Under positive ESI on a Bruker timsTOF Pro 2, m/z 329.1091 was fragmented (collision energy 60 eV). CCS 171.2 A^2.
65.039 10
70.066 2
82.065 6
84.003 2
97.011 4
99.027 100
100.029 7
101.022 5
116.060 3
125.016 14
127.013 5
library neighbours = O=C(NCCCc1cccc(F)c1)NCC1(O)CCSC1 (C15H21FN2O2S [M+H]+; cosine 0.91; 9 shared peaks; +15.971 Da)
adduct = [M+H]+
neutral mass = 328.1012
formula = C15H21ClN2O2S
diagnostic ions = 125.016 = chlorobenzyl
smiles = O=C(NCCCc1ccc(Cl)cc1)NCC1(O)CCSC1
